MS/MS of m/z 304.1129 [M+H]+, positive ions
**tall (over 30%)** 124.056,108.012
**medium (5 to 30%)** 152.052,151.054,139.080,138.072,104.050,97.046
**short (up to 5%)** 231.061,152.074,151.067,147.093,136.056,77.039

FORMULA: C12H18FN3O3S
NAME: 2-[(dimethylsulfamoyl)(methyl)amino]-N-(2-fluoro-5-methylphenyl)acetamide
SMILES: Cc1ccc(F)c(NC(=O)CN(C)S(=O)(=O)N(C)C)c1
INSTRUMENT: Bruker timsTOF Pro 2
COLLISION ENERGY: 40 eV
CCS: 165.1
